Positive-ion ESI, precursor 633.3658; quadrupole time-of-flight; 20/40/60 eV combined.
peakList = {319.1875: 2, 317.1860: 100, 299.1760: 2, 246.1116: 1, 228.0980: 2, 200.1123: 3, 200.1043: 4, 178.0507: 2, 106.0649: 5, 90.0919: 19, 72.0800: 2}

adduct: [2M+H]+
neutral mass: 316.1787
formula: C18H24N2O3
precursor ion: C36H49N4O6+
fragments: 317.1860 C18H25N2O3+; 106.0649 C7H8N+; 90.0919 C4H12NO+
name: N-(4-{[(1-hydroxybutan-2-yl)carbamoyl]methyl}phenyl)cyclopent-3-ene-1-carboxamide
smiles: CCC(CO)NC(=O)Cc1ccc(NC(=O)C2CC=CC2)cc1
